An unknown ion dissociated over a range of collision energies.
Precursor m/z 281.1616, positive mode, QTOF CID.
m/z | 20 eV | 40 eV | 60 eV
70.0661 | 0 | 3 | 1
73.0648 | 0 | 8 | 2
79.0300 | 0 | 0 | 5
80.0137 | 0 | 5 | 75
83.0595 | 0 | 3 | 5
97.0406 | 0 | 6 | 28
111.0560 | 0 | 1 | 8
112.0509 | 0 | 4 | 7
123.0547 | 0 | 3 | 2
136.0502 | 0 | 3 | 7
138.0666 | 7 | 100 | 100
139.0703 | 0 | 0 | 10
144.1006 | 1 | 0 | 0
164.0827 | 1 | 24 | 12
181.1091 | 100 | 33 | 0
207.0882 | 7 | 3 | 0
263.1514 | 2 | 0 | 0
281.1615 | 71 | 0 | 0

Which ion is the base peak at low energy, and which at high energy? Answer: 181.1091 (C8H13N4O+) and 138.0666 (C6H8N3O+), respectively.
Q: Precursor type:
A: [M+H]+
Q: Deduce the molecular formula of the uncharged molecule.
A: C13H20N4O3
Q: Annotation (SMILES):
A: CC(C)C(O)C(=O)N1CCN(c2ccc(=O)[nH]n2)CC1
